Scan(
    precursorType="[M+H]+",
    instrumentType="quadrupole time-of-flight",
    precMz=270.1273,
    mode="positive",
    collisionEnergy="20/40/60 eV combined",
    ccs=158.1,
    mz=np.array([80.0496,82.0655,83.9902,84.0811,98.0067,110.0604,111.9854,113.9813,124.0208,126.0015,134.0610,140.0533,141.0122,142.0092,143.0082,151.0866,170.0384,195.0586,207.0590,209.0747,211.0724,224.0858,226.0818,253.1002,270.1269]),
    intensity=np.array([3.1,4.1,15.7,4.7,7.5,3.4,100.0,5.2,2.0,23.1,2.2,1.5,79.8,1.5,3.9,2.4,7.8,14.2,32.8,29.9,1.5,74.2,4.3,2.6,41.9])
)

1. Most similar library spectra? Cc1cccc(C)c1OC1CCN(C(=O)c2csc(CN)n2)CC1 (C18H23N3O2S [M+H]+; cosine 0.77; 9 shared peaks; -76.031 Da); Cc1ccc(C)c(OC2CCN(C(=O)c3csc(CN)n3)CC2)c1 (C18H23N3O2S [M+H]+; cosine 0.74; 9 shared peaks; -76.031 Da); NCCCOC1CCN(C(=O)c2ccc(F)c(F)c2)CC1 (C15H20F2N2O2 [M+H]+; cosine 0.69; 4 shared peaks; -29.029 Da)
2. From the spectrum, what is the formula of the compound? C12H19N3O2S
3. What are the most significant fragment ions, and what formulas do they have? 224.0858 C10H14N3OS+, 209.0747 C10H13N2OS+, 207.0590 C10H11N2OS+, 195.0586 C9H11N2OS+, 141.0122 C5H5N2OS+, 126.0015 C5H4NOS+, 111.9854 C4H2NOS+, 83.9902 C3H2NS+
4. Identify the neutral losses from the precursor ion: C2H6O (ethanol) to 224.0858
5. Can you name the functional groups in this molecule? amide; primary amine; piperidine; thiazole
6. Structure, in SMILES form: CCOC1CCCN(C(=O)c2csc(CN)n2)C1
7. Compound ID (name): 1-[4-(3-ethoxypiperidine-1-carbonyl)-1,3-thiazol-2-yl]methanamine
